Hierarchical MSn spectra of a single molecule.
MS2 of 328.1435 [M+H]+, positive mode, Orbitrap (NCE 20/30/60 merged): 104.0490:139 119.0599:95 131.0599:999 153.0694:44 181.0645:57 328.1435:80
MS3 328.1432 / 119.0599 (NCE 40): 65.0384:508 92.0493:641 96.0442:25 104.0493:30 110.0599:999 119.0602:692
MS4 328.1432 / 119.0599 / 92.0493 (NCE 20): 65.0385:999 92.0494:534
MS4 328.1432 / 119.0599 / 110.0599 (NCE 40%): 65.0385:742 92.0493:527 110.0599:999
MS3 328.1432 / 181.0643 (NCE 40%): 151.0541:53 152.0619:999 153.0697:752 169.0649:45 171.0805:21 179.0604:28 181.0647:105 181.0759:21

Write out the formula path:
C21H18N3O+, minus C14H11NO gives C7H7N2+, minus CHN gives C6H6N+
C21H18N3O+, minus C8H9N3 gives C13H9O+
formula	C21H17N3O
smiles	c1ccc2c(CNC(=O)c3ccc(-c4ccccc4)cc3)cnn2c1
